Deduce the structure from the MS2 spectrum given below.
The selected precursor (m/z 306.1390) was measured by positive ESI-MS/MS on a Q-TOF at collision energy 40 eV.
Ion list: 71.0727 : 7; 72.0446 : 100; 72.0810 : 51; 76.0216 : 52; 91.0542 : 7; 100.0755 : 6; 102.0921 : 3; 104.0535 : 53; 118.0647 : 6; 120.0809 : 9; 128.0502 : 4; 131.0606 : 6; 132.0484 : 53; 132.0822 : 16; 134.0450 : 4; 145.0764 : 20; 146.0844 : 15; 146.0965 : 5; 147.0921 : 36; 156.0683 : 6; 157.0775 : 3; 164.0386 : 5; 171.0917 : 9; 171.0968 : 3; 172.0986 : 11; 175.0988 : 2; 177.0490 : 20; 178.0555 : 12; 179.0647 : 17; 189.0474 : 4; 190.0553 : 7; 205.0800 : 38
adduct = [M+H]+
formula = C14H19N5OS
groups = amide, thioether, benzene ring
smiles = Cc1cccc(C)c1-n1nnnc1SC(C)C(=O)N(C)C
